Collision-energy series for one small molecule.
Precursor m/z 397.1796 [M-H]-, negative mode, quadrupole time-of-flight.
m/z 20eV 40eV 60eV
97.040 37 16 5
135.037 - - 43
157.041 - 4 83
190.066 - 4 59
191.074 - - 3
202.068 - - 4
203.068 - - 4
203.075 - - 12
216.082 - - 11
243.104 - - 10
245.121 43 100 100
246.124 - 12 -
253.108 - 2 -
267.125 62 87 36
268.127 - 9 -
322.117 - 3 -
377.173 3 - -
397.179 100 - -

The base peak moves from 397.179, C20H22FN6O2-, at the lowest energy to 245.121, C13H14FN4-, at the highest.
- Major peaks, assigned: 267.125 C15H15N4O-, 245.121 C13H14FN4-, 243.104 C13H12FN4-, 203.075 C10H8FN4-, 97.040 C4H5N2O-
- Elemental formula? C20H23FN6O2
- Structure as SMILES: Cc1noc(CCCC(=O)Nc2cc(-c3nnc4n3CCCCC4)ccc2F)n1
